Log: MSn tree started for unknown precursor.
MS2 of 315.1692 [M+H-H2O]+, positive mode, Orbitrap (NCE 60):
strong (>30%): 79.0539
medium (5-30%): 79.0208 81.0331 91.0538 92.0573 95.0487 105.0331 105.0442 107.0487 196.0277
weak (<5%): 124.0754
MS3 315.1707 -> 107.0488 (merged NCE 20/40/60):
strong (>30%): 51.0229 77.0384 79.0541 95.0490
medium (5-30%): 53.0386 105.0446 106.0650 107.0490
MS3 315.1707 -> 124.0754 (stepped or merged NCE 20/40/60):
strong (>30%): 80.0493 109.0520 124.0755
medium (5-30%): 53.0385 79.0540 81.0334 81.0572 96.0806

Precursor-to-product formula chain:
C18H23N2O3+ -(C11H16N2O2)-> C7H7O+
C18H23N2O3+ -(C11H13NO2)-> C7H10NO+
{"formula": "C18H24N2O4", "smiles": "CCCCOc1ccc(NC(=O)NCCC(O)c2ccoc2)cc1"}
